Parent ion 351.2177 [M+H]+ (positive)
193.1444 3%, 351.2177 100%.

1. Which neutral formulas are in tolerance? C17H31FO6 (-0.1 ppm), C11H24F2N10O (+0.5 ppm), C21H26N4O (-0.7 ppm), C18H35FOS2 (-2.6 ppm), C18H27FN4O2 (-3.9 ppm); 13 CHNOPSFCl formulas within 5 ppm
2. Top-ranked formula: C21H26N4O
3. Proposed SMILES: C1CC(c2nnc3n2CCC3)CCN1C(=O)Cc1ccc2c(c1)CCC2
4. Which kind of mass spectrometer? Orbitrap ID-X
5. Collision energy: NCE 15
